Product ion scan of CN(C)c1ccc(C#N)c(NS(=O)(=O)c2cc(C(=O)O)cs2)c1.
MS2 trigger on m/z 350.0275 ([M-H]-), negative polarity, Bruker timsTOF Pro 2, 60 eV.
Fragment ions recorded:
160.0881 73 C9H10N3-
145.0645 83
144.0569 100 C8H6N3-
130.0548 15 C8H6N2-
117.0465 78 C7H5N2-
82.9972 2 C4H3S-
80.9808 3 C4HS-
